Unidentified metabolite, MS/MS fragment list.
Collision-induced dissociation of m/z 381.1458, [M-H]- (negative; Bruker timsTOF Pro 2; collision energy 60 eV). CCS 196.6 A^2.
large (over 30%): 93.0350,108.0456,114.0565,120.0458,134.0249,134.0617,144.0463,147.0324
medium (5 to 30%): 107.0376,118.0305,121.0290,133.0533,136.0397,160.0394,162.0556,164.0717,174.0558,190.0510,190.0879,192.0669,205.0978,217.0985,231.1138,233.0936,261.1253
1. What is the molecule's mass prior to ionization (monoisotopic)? 382.1529
2. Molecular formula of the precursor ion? C21H21N2O5-
3. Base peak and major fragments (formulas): 147.0324 C8H5NO2-; 134.0617 C8H8NO-; 134.0249 C7H4NO2-; 120.0458 C7H6NO-; 108.0456 C6H6NO-
4. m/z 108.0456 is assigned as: C6H6NO-
5. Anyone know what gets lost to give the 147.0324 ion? C13H16NO3
6. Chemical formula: C21H22N2O5
7. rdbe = 12
8. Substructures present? amide, phenol, benzene ring, pyrrolidine
9. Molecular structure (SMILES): O=C(Nc1ccc2c(c1)OCCCO2)C1CCCN1C(=O)c1ccccc1O
